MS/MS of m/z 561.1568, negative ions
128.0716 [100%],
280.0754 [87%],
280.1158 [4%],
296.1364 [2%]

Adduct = [2M-H]-
Formula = C14H16ClNO3
Fragments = 280.0754 C14H15ClNO3-; 128.0716 C6H10NO2-
Rdbe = 7
Smiles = O=C(O)C1CCN(C(=O)Cc2cccc(Cl)c2)CC1
Instrument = Bruker timsTOF Pro 2
Collision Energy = stepped 20/40/60 eV
Ccs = 238.5
